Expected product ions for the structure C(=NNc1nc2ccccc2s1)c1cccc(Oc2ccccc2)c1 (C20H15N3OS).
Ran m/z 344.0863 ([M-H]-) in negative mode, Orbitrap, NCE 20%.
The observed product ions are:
Less abundant (5-30%) at m/z 134.0061 [C7H4NS-] / 149.0166 [C7H5N2S-].
Abundant (above 30% of base peak) at m/z 148.0088 [C7H4N2S-] / 344.0841 [C20H14N3OS-].
